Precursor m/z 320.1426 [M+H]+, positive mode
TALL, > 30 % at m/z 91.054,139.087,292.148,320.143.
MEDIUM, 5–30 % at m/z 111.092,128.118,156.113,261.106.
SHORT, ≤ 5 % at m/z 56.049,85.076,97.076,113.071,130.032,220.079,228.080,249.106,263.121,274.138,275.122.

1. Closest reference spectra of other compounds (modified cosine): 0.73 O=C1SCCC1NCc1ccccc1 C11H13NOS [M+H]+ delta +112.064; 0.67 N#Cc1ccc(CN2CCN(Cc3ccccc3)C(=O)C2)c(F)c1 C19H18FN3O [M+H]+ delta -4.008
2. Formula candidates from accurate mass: C16H21N3O2S (-0.4 ppm), C10H20F3N3O5 (-0.6 ppm), C15H23ClFNO3 (+0.9 ppm), C13H25ClF3NS (+1.5 ppm), C16H18F5N (-1.9 ppm); 23 CHNOPSFCl formulas within 5 ppm
3. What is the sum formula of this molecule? C16H21N3O2S
4. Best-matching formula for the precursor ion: C16H22N3O2S+
5. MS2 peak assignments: 292.148 C15H22N3OS+, 139.087 C7H11N2O+, 91.054 C7H7+
6. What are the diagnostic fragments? 91.054 = benzyl/tropylium
7. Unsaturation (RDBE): 8
8. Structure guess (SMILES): O=C1CN(C2CN(C(=O)CSCc3ccccc3)C2)CCN1
9. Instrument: Orbitrap ID-X
10. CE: NCE 20%
